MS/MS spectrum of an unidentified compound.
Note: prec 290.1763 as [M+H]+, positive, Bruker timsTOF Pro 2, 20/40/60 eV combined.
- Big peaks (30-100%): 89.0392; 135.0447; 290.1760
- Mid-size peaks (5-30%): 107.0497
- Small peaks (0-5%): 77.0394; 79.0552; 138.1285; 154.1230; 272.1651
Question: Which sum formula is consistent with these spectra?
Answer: C17H23NO3
Question: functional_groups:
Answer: amide; alcohol; benzene ring; piperidine
Question: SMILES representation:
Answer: O=C(c1cccc(CO)c1)N1CCC(C2CCCO2)CC1
